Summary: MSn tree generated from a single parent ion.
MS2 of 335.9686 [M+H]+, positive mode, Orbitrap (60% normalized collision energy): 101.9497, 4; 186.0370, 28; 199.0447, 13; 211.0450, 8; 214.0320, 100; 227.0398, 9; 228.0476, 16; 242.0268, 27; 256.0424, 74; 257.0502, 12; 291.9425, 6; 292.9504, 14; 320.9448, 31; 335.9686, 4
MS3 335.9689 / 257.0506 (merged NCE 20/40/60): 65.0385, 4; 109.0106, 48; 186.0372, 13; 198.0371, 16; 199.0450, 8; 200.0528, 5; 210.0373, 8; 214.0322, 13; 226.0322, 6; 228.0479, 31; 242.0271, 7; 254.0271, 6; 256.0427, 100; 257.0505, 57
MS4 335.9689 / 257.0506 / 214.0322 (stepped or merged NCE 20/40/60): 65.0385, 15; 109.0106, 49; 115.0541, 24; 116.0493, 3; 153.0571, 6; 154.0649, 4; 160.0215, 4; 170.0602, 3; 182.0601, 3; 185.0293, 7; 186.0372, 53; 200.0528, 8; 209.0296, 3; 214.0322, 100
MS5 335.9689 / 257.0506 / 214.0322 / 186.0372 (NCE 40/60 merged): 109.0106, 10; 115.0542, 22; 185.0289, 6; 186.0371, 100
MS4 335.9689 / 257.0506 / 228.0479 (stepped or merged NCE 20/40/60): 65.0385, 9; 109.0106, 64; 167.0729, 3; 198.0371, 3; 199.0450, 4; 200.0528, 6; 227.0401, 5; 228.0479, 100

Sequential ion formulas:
C14H11BrNO2S+, minus Br gives C14H11NO2S+, minus C2H3O gives C12H8NOS+, minus CO gives C11H8NS+
C14H11BrNO2S+, minus Br gives C14H11NO2S+, minus CHO gives C13H10NOS+
Q: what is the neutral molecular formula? C14H10BrNO2S. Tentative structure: COc1cc(-c2nc3ccccc3s2)cc(Br)c1O.
